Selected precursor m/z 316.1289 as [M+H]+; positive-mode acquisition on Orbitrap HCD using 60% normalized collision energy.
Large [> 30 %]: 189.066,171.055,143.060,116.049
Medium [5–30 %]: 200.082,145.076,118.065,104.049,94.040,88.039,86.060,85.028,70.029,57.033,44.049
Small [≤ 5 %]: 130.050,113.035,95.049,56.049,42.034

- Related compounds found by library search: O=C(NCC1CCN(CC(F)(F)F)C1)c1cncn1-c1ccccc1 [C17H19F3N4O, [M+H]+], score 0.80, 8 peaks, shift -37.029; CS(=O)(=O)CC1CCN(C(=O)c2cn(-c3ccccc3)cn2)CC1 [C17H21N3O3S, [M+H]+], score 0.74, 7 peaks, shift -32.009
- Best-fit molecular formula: C16H17N3O4
- Major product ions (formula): 171.055 C10H7N2O+, 145.076 C9H9N2+, 143.060 C9H7N2+, 94.040 C4H4N3+, 88.039 C3H6NO2+, 85.028 C4H5O2+, 70.029 C3H4NO+, 57.033 C3H5O+
- Functional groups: carboxylic acid, amide, benzene ring, morpholine, imidazole
- What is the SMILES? C(=O)(c1cncn1-c1ccccc1)N1CCOC(CC(=O)O)C1
